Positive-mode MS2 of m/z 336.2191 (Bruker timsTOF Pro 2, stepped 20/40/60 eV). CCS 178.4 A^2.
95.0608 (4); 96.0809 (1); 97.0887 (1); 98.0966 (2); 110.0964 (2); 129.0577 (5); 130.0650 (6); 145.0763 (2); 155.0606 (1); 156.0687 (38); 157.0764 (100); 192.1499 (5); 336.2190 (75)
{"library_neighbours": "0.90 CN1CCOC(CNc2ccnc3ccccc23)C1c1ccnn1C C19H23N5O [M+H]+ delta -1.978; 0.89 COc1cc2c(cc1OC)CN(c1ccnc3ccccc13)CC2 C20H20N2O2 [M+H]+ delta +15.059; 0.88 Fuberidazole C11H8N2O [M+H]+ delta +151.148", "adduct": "[M+H]+", "candidate_formulas": "C20H25N5 (+2.5 ppm), C17H31F2NOS (+7.1 ppm), C17H29N5S (-7.6 ppm); 17 CHNOPSFCl formulas within 10 ppm", "formula": "C20H25N5", "smiles": "CN1CCCC(CNc2ccnc3ccccc23)C1c1ccnn1C"}
